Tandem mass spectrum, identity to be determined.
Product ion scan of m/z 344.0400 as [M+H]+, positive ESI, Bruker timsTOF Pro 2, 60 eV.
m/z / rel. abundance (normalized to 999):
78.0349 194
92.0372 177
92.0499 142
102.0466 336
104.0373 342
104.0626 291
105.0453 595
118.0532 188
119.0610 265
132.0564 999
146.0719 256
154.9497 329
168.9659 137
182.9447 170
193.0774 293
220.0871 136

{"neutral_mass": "343.0320", "precursor_ion": "C16H15BrN3O+", "formula": "C16H14BrN3O", "rdbe": "11", "smiles": "N#Cc1ccc(N2CCOC(c3cccc(Br)c3)C2)cn1", "name": "5-[2-(3-bromophenyl)morpholin-4-yl]pyridine-2-carbonitrile"}
